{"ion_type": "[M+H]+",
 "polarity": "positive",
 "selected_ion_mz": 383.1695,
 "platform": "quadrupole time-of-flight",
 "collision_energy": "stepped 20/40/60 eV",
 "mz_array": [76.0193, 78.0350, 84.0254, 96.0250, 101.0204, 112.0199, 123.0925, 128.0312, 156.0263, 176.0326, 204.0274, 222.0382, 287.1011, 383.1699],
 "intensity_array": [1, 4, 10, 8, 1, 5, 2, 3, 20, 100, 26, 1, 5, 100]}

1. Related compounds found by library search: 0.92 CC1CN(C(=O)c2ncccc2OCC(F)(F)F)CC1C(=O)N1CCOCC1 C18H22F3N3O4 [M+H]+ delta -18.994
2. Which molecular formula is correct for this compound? C18H21F3N4O2
3. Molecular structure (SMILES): FC(F)(F)COc1cccnc1C(=O)N1CCC(c2cnn(CC)c2)CC1
